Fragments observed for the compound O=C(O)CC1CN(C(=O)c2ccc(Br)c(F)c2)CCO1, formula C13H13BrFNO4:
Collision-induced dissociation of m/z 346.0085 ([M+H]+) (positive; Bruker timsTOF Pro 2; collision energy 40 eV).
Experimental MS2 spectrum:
strong (>30%): 200.935 [C7H3BrFO+]
medium (5-30%): 172.940 [C6H3BrF+] 86.060 [C4H8NO+]
weak (<5%): 110.060 [C6H8NO+]
